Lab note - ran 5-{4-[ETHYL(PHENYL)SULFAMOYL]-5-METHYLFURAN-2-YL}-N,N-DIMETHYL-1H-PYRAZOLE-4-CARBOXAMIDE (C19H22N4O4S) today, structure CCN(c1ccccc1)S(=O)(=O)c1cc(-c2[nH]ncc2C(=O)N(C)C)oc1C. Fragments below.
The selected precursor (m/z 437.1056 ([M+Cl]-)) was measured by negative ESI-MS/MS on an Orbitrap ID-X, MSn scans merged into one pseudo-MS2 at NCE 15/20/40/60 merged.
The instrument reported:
57.976 (9, CNS-), 120.082 (6, C8H10N-), 144.033 (10), 145.041 (18, C8H5N2O-), 159.027 (7), 160.031 (9), 164.047 (11), 172.028 (49), 217.086 (28), 242.047 (12), 301.029 (19), 401.129 (100, C19H21N4O4S-)
